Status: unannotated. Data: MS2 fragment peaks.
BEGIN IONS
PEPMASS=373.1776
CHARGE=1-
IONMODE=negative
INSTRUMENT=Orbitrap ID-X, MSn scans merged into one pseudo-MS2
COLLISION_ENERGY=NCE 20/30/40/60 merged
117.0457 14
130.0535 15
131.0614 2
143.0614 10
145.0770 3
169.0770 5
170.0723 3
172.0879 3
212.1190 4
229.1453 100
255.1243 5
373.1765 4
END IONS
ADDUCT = [M-H]-
NEUTRAL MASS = 374.1855
PRECURSOR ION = C21H21N6O-
FRAGMENTS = 229.1453 C13H17N4-; 169.0770 C11H9N2-; 143.0614 C9H7N2-; 130.0535 C8H6N2-; 117.0457 C7H5N2-
FORMULA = C21H22N6O
RDBE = 14
CLASS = N-phenylureas
GROUPS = tertiary amine, nitrile, urea, benzene ring, piperidine, imidazole
SMILES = CN1CCC(NC(=O)Nc2ccc(C#N)cc2)CC1c1nc2ccccc2[nH]1
NAME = Glasdegib
